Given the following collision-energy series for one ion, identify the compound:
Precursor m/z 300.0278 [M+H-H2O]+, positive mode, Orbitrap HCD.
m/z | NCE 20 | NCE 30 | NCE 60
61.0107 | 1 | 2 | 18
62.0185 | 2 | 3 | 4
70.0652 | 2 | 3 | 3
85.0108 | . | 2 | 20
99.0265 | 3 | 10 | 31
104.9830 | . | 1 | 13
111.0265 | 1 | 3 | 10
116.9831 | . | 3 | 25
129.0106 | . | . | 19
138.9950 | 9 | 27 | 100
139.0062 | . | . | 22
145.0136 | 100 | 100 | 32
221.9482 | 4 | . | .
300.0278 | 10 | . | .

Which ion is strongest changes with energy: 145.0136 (C6H9S2+) at the low end, 138.9950 (C7H4ClO+) at the high end.
Fragments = 145.0136 C6H9S2+; 138.9950 C7H4ClO+; 116.9831 C4H5S2+; 111.0265 C6H7S+; 104.9830 C3H5S2+; 99.0265 C5H7S+; 85.0108 C4H5S+; 61.0107 C2H5S+
Formula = C13H16ClNO2S2
Smiles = N(CC1(O)CSCCSC1)C(=O)c1cccc(Cl)c1
